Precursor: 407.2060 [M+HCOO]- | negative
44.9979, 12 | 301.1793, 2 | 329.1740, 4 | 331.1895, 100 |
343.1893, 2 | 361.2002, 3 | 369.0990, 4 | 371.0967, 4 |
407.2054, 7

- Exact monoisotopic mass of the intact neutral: 362.2093
- Candidate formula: C21H30O5
- Which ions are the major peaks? 331.1895 C20H27O4-; 329.1740 C20H25O4-
- Degrees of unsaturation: 7
- Is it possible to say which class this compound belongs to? Hydroxysteroids
- Write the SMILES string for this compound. CC12CCC(=O)C=C1CCC1C2C(O)CC2(C)C1CCC2(O)C(=O)CO
- Proper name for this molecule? hydrocortisone
- Which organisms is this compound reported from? Homo sapiens
- Instrument: Orbitrap ID-X
- CE: NCE 20
